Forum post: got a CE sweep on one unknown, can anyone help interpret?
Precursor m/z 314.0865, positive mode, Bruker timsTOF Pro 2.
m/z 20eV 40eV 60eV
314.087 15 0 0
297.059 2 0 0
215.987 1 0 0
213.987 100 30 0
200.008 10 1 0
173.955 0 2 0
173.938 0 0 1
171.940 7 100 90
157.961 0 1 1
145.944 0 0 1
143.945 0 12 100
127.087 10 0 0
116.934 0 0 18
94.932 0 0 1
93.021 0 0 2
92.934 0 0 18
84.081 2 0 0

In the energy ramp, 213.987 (C8H9BrNO+) starts as the base peak and 143.945 (C4H3BrN+) ends as it.
Precursor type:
[M+H]+
Fragmentation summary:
213.987 C8H9BrNO+, 171.940 C5H3BrNO+, 143.945 C4H3BrN+, 127.087 C6H11N2O+
Composition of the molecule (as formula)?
C13H20BrN3O
Elucidated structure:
CC(C)n1cc(Br)cc1C(=O)N1CCC(N)CC1
